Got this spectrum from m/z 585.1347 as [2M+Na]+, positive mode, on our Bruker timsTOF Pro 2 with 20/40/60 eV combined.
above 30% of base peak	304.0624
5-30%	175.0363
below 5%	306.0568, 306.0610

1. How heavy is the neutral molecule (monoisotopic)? 281.0722
2. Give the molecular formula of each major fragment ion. 304.0624 C13H15NNaO4S+
3. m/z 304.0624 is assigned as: C13H15NNaO4S+
4. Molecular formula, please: C13H15NO4S
5. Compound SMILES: O=C(COc1ccccc1)NC1(C(=O)O)CCSC1
6. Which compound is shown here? 3-(2-phenoxyacetamido)thiolane-3-carboxylic acid
